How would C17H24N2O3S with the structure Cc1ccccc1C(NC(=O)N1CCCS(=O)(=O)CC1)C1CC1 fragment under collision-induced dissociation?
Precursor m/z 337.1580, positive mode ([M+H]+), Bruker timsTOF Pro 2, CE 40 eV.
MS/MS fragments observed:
91.055   0.07 [C7H7+]
105.071   0.29 [C8H9+]
117.071   0.18 [C9H9+]
121.033   0.09 [C4H9O2S+]
130.079   0.24 [C10H10+]
143.086   0.08 [C11H11+]
145.102   1.00 [C11H13+]
150.059   0.14 [C5H12NO2S+]
